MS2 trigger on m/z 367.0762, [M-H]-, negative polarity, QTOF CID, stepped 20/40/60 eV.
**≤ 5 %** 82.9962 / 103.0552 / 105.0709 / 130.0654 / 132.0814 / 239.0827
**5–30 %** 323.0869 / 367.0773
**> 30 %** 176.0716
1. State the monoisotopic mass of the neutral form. 368.0831
2. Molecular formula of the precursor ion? C19H15N2O4S-
3. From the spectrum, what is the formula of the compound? C19H16N2O4S
4. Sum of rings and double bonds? 13
5. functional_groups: carboxylic acid, amide, benzene ring, thiophene
6. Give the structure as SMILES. O=C(O)C1Cc2ccccc2CN1C(=O)Cc1coc(-c2cccs2)n1
